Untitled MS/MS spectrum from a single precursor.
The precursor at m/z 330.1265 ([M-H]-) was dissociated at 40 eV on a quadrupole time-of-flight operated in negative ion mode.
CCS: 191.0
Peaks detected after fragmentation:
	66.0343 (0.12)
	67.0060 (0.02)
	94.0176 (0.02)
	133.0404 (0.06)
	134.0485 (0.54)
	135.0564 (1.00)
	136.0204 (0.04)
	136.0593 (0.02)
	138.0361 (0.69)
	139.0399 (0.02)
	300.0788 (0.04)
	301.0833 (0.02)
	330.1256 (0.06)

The [M-H]- assignment implies a neutral mass of 330.1265 + 1.0073 = 331.1338 Da.
formula_candidates=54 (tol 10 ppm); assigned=C17H18FN3O3; error=+1.7 ppm; rdbe=10
Top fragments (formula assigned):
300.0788 C15H11FN3O3-, loss of C2H6
138.0361 C7H5FNO-, loss of C10H12N2O2
135.0564 C7H7N2O-, loss of C10H10FNO2
134.0485 C7H6N2O-, loss of C10H11FNO2
133.0404 C7H5N2O-, loss of C10H12FNO2
Fragment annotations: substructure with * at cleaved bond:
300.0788 *Oc1ccc(CNC(=O)c2cc(=O)[nH]c(C3CC3)n2)cc1F
138.0361 *NCc1ccc(O*)c(F)c1
135.0564 *c1cc(=O)[nH]c(C2CC2)n1
134.0485 *c1cc(=O)[nH]c(C2CC2)n1
Spectrum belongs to 2-cyclopropyl-N-[(4-ethoxy-3-fluorophenyl)methyl]-6-oxo-1,6-dihydropyrimidine-4-carboxamide (C17H18FN3O3); structure given as CCOc1ccc(CNC(=O)c2cc(=O)[nH]c(C3CC3)n2)cc1F.
